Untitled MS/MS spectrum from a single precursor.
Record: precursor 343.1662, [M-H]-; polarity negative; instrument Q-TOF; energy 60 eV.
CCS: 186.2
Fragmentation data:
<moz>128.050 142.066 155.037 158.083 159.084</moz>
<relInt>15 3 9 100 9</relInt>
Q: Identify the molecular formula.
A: C19H24N2O4
Q: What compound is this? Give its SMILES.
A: c1cccc2c(CC(=O)N(CC(=O)O)C3CCOCC3)cn(CC)c12
